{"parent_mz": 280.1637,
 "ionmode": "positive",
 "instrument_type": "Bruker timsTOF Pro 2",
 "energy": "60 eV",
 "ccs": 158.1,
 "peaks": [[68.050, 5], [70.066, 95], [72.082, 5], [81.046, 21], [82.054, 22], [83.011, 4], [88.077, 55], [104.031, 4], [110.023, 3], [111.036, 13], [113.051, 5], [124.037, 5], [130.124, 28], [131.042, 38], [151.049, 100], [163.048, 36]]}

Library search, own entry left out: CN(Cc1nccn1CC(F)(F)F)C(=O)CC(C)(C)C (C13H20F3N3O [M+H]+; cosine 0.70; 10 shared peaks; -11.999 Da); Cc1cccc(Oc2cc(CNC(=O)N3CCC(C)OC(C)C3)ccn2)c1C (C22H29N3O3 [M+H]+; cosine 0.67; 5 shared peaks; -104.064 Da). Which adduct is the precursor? [M+H]+. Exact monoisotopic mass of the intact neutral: 279.1558. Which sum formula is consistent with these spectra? C12H20F3N3O. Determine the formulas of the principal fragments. 163.048 C6H6F3N2+, 151.049 C5H6F3N2+, 130.124 C7H16NO+, 88.077 C4H10NO+, 70.066 C4H8N+. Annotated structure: CC(O)CN(Cc1nccn1CC(F)(F)F)C(C)C. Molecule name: 1-[(propan-2-yl)({[1-(2,2,2-trifluoroethyl)-1H-imidazol-2-yl]methyl})amino]propan-2-ol.
